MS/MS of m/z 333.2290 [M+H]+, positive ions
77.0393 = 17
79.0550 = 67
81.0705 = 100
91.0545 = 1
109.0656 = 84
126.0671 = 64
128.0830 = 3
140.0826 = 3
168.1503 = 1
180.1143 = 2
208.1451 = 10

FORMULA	C18H28N4O2
FRAGMENTS	208.1451 C11H18N3O+, 126.0671 C5H8N3O+, 109.0656 C7H9O+, 81.0705 C6H9+, 79.0550 C6H7+, 77.0393 C6H5+
SMILES	Cn1nc(CC2CCCCC2NC(=O)C=C2CCCC2)n(C)c1=O
INSTRUMENT	Bruker timsTOF Pro 2
COLLISION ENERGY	60 eV
CCS	188.0
